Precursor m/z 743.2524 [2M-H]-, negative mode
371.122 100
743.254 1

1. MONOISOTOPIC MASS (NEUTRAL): 372.1297
2. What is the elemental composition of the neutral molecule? C17H19F3N2O4
3. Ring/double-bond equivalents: 8
4. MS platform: Bruker timsTOF Pro 2
5. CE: 20 eV
6. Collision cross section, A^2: 254.1
